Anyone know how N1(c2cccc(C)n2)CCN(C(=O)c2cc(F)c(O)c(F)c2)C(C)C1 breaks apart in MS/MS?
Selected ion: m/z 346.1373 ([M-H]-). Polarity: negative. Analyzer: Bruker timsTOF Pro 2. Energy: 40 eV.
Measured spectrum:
{x=126.9997 y=49 [C6HF2O-]; x=128.0082 y=500; x=129.0159 y=277 [C6H3F2O-]; x=142.0238 y=64; x=147.0928 y=28 [C9H11N2-]; x=154.9951 y=26 [C7HF2O2-]; x=156.0026 y=264; x=168.0271 y=54 [C8H4F2NO-]; x=184.0215 y=196 [C8H4F2NO2-]; x=198.0379 y=119 [C9H6F2NO2-]; x=210.0376 y=67 [C10H6F2NO2-]; x=346.1384 y=999 [C18H18F2N3O2-]}
CCS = 190.0
